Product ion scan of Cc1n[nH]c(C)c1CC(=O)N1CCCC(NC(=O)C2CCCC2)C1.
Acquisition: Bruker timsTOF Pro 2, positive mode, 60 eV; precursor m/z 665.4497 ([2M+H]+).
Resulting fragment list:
strong (>30%): 237.171 333.229
medium (5-30%): 84.081 109.077 197.165 220.145
weak (<5%): 69.070 137.071
CCS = 265.4
